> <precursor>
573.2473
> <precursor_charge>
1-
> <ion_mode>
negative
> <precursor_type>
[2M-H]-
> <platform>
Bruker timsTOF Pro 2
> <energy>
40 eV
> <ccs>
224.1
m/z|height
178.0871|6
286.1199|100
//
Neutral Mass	287.1270
Formula	C15H17N3O3
Precursor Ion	C30H33N6O6-
Fragments	286.1199 C15H16N3O3-, 178.0871 C10H12NO2-
Rdbe	9
Groups	carboxylic acid; amide; benzene ring; imidazole
Name	2-methyl-3-[4-(2-methyl-1H-imidazole-4-amido)phenyl]propanoic acid
Smiles	n1c(C(=O)Nc2ccc(CC(C)C(=O)O)cc2)c[nH]c1C
